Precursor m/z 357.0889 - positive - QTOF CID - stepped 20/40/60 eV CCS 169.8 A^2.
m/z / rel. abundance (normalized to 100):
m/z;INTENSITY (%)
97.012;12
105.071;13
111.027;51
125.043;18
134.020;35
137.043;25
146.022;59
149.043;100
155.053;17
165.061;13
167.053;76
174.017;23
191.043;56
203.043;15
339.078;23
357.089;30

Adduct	[M+H]+
Formula	C16H15F3N2O2S
Smiles	CC1(CNC(=O)c2ncccc2C(F)(F)F)OCCc2sccc21
